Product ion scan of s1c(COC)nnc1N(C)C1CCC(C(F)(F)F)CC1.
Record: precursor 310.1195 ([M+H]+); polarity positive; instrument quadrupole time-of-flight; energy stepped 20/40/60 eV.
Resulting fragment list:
310.120(1.00) [C12H19F3N3OS+]
160.055(0.48) [C5H10N3OS+]
111.061(0.12) [C7H8F+]
109.045(0.11) [C7H6F+]
128.028(0.10) [C4H6N3S+]
131.067(0.07) [C7H9F2+]
91.054(0.04) [C7H7+]
74.006(0.03)
278.094(0.03) [C11H15F3N3S+]
162.050(0.03)
89.017(0.03) [C2H5N2S+]
95.029(0.02)
